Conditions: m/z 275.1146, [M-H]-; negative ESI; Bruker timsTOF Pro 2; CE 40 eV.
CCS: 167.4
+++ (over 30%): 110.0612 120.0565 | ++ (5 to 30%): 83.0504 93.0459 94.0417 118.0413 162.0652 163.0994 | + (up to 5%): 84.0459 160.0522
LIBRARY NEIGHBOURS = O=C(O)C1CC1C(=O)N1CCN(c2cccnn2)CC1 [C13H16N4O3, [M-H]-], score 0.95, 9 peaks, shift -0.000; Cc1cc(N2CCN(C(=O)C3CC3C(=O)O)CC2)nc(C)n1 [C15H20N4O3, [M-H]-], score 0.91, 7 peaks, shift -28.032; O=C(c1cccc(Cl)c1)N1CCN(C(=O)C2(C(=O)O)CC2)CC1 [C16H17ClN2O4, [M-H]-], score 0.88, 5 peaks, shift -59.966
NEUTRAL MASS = 276.1222
CANDIDATE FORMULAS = C13H16N4O3 (-1.3 ppm), C9H20F3N2O2P (+1.5 ppm), C13H19ClF2N2 (+5.0 ppm), C12H21ClN2O3 (-7.9 ppm); 17 CHNOPSFCl formulas within 10 ppm
FORMULA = C13H16N4O3
FRAGMENTS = 120.0565 C6H6N3-, 110.0612 C6H8NO-, 83.0504 C5H7O-
RDBE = 8
SMILES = O=C(O)C1(C(=O)N2CCN(c3cccnn3)CC2)CC1
NAME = 1-[4-(pyridazin-3-yl)piperazine-1-carbonyl]cyclopropane-1-carboxylic acid
